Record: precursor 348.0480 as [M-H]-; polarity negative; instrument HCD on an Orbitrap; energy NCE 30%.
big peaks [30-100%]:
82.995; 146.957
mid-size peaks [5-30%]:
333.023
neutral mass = 349.0555
formula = C15H15N3O3S2
precursor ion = C15H14N3O3S2-
fragments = 333.023 C14H11N3O3S2-, 82.995 C4H3S-
neutral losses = CH3 (a methyl radical) to 333.023
smiles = Cc1c(NS(=O)(=O)c2cccs2)c(=O)n(-c2ccccc2)n1C
